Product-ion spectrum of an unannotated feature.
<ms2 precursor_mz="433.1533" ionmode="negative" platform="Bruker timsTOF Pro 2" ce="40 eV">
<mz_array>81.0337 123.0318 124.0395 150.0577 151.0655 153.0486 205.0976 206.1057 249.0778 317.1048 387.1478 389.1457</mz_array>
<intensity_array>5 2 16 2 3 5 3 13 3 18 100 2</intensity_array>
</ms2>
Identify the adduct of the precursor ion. [M+HCOO]-
Which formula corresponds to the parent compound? C21H25ClN2O3
Detected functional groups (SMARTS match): amide, benzene ring, piperidine, furan, aryl chloride
Propose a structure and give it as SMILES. C1CN(C(=O)C(C)(C)c2ccc(Cl)cc2)CCC1NC(=O)c1ccoc1C
